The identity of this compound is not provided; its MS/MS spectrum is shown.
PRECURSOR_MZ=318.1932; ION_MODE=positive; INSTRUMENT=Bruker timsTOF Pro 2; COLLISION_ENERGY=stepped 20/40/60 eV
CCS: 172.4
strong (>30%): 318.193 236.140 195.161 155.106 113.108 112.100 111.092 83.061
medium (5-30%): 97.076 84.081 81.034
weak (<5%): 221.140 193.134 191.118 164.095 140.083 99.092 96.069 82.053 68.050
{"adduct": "[M+H]+", "formula": "C16H23N5O2", "smiles": "CCN1CCN(C(=O)NCc2ccoc2)CC1c1nccn1C"}
